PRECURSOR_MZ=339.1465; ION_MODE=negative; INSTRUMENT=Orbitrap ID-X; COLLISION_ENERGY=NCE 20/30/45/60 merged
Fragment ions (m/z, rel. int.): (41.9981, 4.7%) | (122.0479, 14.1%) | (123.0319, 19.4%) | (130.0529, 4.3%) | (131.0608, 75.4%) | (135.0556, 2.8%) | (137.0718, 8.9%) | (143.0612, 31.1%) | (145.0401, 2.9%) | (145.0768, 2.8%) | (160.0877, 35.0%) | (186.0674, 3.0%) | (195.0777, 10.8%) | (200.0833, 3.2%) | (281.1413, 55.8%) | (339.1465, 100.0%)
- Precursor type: [M-H]-
- Formula: C18H20N4O3
- Detected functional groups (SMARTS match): amide, methoxy, benzene ring, pyridine, imidazole
- Structural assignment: COc1cn(CC(=O)NCCc2nc3ccccc3[nH]2)c(C)cc1=O
- What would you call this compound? EiM08-43218
